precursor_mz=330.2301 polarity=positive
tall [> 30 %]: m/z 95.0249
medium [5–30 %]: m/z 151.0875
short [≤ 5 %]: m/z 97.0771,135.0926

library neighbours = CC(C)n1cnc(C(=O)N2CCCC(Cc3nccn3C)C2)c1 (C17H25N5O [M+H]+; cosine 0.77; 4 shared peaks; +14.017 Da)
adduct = [M+H]+
formula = C18H27N5O
precursor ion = C18H28N5O+
fragments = 151.0875 C8H11N2O+; 95.0249 C4H3N2O+
groups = amide; piperidine; imidazole; pyrazole
smiles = CCn1ccnc1C1CCCCN1C(=O)c1cnn(CC(C)C)c1
instrument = Bruker timsTOF Pro 2
collision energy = 60 eV
ccs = 185.3
